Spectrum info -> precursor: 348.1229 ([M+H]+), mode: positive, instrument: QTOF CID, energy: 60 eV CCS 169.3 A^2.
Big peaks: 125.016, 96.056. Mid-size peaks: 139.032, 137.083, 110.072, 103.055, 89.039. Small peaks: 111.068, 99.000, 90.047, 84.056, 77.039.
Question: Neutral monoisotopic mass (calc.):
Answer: 347.1149
Question: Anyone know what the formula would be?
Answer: C16H18ClN5O2
Question: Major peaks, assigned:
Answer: 139.032 C8H8Cl+; 137.083 C6H9N4+; 125.016 C7H6Cl+; 110.072 C5H8N3+; 103.055 C8H7+; 96.056 C4H6N3+; 89.039 C7H5+; 77.039 C6H5+
Question: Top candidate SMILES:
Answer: Cc1nnc2n1CC(C(N)=O)N(C(=O)CCc1ccc(Cl)cc1)C2
